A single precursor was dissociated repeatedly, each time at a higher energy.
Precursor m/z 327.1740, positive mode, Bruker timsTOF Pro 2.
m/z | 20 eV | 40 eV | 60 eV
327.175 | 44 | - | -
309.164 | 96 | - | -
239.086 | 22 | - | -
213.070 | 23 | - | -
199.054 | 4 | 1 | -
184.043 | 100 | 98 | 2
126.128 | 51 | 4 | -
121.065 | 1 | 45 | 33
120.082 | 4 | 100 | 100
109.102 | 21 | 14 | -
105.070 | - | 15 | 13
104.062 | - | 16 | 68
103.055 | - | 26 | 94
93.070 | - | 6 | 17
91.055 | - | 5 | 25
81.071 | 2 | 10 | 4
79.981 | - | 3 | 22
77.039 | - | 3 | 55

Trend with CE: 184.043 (C8H10NO2S+) dominant early, 120.082 (C8H10N+) dominant late.
adduct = [M+H]+
formula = C16H26N2O3S
smiles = CC(NCC1(C(O)C(C)C)CC1)c1ccc(S(N)(=O)=O)cc1
name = 4-[1-({[1-(1-hydroxy-2-methylpropyl)cyclopropyl]methyl}amino)ethyl]benzene-1-sulfonamide
